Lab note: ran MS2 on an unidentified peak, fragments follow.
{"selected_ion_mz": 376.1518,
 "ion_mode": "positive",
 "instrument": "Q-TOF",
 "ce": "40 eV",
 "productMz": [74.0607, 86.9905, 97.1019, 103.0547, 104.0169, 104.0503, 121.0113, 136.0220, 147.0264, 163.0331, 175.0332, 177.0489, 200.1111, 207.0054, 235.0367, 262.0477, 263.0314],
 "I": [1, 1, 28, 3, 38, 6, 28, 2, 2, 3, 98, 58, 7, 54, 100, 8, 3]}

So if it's [M+H]+, the molecule itself is 376.1518 - 1.0073 = 375.1445 Da.
Accurate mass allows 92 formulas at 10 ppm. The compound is C19H25N3OS2 (+1.7 ppm, 9 rings plus double bonds).
Fragments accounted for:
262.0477 C12H12N3S2+, loss of C7H14O
235.0367 C11H11N2S2+, loss of C8H15NO
207.0054 C9H7N2S2+, loss of C10H19NO
200.1111 C10H18NOS+, loss of C9H8N2S
177.0489 C9H9N2S+, loss of C10H17NOS
175.0332 C9H7N2S+, loss of C10H19NOS
104.0503 C7H6N+, loss of C12H20N2OS2
104.0169 C3H6NOS+, loss of C16H20N2S
97.1019 C7H13+, loss of C12H13N3OS2
Portions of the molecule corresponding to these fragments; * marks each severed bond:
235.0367 *C(C)SCc1nnc(-c2ccccc2)s1
207.0054 *SCc1nnc(-c2ccccc2)s1
200.1111 *SC(C)C(=O)NC1CCCCC1C
177.0489 *Cc1nnc(-c2ccccc2)s1
The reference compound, CC(SCc1nnc(-c2ccccc2)s1)C(=O)NC1CCCCC1C, has the formula C19H25N3OS2.
